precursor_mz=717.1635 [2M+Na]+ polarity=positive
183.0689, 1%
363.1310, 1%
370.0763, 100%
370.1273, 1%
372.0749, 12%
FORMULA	C17H18ClN3OS
SMILES	c1(Cl)cccc(-c2nc(C(=O)N3CC4CN(C)CC4C3)cs2)c1
NAME	4-[(3aR,6aS)-5-methyl-octahydropyrrolo[3,4-c]pyrrole-2-carbonyl]-2-(3-chlorophenyl)-1,3-thiazole
INSTRUMENT	Bruker timsTOF Pro 2
COLLISION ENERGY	60 eV
CCS	254.8
